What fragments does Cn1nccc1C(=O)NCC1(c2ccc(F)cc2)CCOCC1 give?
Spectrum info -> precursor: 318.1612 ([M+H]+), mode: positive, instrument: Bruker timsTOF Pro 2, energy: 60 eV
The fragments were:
81.046	32
82.053	30	C4H6N2+
83.030	7
83.061	26	C4H7N2+
109.043	100
115.055	6	C9H7+
133.045	7	C9H6F+
147.061	6	C10H8F+
Ion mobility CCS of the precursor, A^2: 179.7
